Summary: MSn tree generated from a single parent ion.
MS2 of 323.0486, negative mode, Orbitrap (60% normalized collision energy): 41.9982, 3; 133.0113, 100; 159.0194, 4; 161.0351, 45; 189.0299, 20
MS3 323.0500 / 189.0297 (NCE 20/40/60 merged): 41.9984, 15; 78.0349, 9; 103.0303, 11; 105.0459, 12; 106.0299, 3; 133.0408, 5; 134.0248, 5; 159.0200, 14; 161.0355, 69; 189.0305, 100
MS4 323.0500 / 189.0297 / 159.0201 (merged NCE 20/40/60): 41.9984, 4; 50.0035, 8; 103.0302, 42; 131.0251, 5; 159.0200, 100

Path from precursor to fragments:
C17H11N2O3S-, minus C8H6S gives C9H5N2O3-, minus CH2O gives C8H3N2O2-
1. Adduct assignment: [M-H]-
2. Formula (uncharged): C17H12N2O3S
3. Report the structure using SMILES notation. O=C1COc2ccc(NC(=O)c3cc4ccccc4s3)cc2N1
